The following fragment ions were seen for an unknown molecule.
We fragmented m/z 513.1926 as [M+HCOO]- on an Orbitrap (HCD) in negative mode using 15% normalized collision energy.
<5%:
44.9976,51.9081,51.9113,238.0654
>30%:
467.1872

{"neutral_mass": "468.1944", "fragments": "467.1872 C23H27N6O3S-", "neutral_losses": "CH2O2 (formic acid from the adduct) to 467.1872", "formula": "C23H28N6O3S", "smiles": "CCC(C)n1nnc2cc(S(=O)(=O)N(C)CC(=O)NCCc3c[nH]c4ccccc34)ccc21"}
